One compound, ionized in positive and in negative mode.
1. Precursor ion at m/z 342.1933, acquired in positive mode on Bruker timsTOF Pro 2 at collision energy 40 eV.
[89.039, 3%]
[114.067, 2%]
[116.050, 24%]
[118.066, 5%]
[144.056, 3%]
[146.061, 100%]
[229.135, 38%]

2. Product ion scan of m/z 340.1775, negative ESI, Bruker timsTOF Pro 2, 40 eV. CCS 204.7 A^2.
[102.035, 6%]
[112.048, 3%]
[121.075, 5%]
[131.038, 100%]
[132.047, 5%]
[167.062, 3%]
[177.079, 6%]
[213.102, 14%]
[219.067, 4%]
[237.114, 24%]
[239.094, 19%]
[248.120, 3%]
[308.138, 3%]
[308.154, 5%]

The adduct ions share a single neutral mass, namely 341.1860 from 342.1933 as [M+H]+, 341.1848 from 340.1775 as [M-H]-.
Question: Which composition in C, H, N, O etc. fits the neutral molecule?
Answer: C18H23N5O2
Question: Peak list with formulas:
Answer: from the [M-H]- precursor, 239.094 C13H11N4O-; 213.102 C13H13N2O-; 177.079 C8H9N4O-; 121.075 C7H9N2-; 102.035 C7H4N-
Question: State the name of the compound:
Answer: 4-methoxy-3-({2-[3-(methoxymethyl)-1H-1,2,4-triazol-5-yl]piperidin-1-yl}methyl)benzonitrile
Question: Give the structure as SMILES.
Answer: COCc1n[nH]c(C2CCCCN2Cc2cc(C#N)ccc2OC)n1
